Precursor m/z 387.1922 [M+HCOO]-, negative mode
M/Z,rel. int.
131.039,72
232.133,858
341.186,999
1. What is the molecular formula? C20H26N2O3
2. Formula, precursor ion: C21H27N2O5-
3. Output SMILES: O=C(NC12CC3CC(CC(C3)C1)C2)C1CC(=O)N(Cc2ccco2)C1
4. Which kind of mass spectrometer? Bruker timsTOF Pro 2
5. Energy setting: stepped 20/40/60 eV
6. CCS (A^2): 199.7
